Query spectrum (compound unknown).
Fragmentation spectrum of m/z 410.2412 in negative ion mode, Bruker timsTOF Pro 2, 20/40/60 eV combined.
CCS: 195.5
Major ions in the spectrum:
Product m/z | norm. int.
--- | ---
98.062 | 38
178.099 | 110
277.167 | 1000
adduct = [M+HCOO]-
formula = C18H31N5O3
smiles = Cc1nn(C)c(C)c1CCNC(=O)N1CCCC(O)(CC(=O)N(C)C)C1
name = 3-[(dimethylcarbamoyl)methyl]-3-hydroxy-N-[2-(1,3,5-trimethyl-1H-pyrazol-4-yl)ethyl]piperidine-1-carboxamide
